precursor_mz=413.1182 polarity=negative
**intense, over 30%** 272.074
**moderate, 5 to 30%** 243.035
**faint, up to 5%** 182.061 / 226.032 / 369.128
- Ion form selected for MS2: [M-H]-
- Enter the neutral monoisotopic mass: 414.1249
- Give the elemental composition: C21H22N2O5S
- Formula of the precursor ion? C21H21N2O5S-
- Which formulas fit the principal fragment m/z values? 272.074 C15H14NO2S-
- Assigned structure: CCOc1ccc2ccccc2c1C(=O)NC1C(=O)N2C1SC(C)(C)C2C(=O)O
- Name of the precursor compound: nafcillin
- Instrument: Orbitrap ID-X
- Energy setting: NCE 20
